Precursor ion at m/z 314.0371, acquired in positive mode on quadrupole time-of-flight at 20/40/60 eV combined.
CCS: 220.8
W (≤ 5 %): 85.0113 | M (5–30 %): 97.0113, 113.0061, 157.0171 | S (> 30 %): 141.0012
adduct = [M+H]+
formula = C12H12ClN3O3S
smiles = Cn1nc(C(=O)NCc2ccc(C(=O)O)s2)c(Cl)c1C
